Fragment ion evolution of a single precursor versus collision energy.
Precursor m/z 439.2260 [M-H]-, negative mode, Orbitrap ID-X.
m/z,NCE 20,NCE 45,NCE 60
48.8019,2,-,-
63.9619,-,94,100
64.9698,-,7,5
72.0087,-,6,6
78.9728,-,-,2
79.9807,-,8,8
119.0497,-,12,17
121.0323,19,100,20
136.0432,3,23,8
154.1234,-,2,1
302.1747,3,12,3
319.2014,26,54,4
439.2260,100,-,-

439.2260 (C22H35N2O5S-) rules the low-energy spectrum, and 63.9619 (O2S-) rules the high-energy one.
Q: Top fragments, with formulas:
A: 319.2014 C18H27N2O3-; 302.1747 C18H24NO3-; 136.0432 C4H10NO2S-; 121.0323 C4H9O2S-; 119.0497 C8H7O-; 63.9619 O2S-
Q: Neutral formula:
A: C22H36N2O5S
Q: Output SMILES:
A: CCCCS(=O)(=O)NC(Cc1ccc(OCCCCC2CCNCC2)cc1)C(=O)O
Q: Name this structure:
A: tirofiban
